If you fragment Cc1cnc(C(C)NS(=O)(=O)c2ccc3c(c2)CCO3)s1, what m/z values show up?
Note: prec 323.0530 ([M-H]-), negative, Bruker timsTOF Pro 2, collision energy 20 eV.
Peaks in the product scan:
- Mid: 183.0121 [C8H7O3S-] 277.0692
- High: 98.0058 [C4H4NS-] 323.0508 [C14H15N2O3S2-]
CCS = 174.0
